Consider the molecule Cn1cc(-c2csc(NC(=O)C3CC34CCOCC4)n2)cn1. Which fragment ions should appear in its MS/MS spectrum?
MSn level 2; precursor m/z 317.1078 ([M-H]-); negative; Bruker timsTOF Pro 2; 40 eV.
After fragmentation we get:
```
m/z:149.0723 | intensity:0.06
m/z:150.0131 | intensity:0.05
m/z:163.0082 | intensity:0.05
m/z:178.0317 | intensity:0.35
m/z:179.0394 | intensity:0.68
m/z:179.0827 | intensity:1.00
m/z:317.1074 | intensity:0.21
```
